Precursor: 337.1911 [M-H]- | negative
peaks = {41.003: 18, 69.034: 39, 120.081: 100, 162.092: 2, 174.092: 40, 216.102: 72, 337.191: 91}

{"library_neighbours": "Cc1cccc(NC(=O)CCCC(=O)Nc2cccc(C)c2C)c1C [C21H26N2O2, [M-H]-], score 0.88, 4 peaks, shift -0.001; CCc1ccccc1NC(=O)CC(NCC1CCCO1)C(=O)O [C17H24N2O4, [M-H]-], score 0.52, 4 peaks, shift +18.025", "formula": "C21H26N2O2", "precursor_ion": "C21H25N2O2-", "smiles": "Cc1ccc(NC(=O)CCCC(=O)Nc2ccc(C)c(C)c2)cc1C", "instrument": "Orbitrap ID-X", "collision_energy": "merged NCE 20/30/60"}
